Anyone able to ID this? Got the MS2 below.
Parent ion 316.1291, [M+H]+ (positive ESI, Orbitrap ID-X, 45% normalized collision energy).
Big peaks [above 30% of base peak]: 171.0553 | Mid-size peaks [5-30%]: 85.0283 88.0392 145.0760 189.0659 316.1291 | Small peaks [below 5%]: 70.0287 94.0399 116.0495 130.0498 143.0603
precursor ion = C16H18N3O4+
formula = C16H17N3O4
rdbe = 10
groups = carboxylic acid; amide; benzene ring; morpholine; imidazole
smiles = O=C(O)CC1CN(C(=O)c2cncn2-c2ccccc2)CCO1
